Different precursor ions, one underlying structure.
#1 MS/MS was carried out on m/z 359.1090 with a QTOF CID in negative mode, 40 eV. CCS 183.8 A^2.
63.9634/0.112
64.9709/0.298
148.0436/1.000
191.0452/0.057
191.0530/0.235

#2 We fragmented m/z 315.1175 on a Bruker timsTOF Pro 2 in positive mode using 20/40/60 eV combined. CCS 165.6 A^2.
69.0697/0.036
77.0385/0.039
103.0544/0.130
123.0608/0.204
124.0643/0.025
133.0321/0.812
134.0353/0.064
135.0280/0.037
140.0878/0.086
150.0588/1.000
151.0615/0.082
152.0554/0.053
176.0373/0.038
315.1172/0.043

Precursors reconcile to 314.1108 from 359.1090 as [M+HCOO]-; 314.1102 from 315.1175 as [M+H]+.
1. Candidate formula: C14H19FN2O3S
2. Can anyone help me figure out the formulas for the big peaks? from the [M+H]+ precursor, 150.0588 C5H12NO2S+; 140.0878 C8H11FN+; 133.0321 C5H9O2S+; 123.0608 C8H8F+; 103.0544 C8H7+
3. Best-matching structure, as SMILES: c1c(F)cccc1CCNC(=O)NCC1CCS(=O)(=O)C1
